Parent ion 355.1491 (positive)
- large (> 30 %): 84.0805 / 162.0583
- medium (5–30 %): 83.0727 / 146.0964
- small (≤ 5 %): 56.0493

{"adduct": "[M+H]+", "neutral_mass": "354.1413", "candidate_formulas": "C10H23N6O6P (+0.4 ppm), C17H23FN2O3S (+1.4 ppm), C16H25ClF2O4 (+2.5 ppm), C13H22N8S2 (+2.7 ppm), C15H25F2O5P (+3.0 ppm); 36 CHNOPSFCl formulas within 5 ppm", "formula": "C17H23FN2O3S", "fragments": "162.0583 C6H12NO2S+; 146.0964 C10H12N+; 84.0805 C5H10N+; 83.0727 C5H9N+; 56.0493 C3H6N+", "smiles": "CS(=O)(=O)N1CCCCC1C(=O)N1CCC(F)(c2ccccc2)C1", "name": "2-(3-fluoro-3-phenylpyrrolidine-1-carbonyl)-1-methanesulfonylpiperidine", "instrument": "Orbitrap ID-X", "collision_energy": "NCE 60%"}
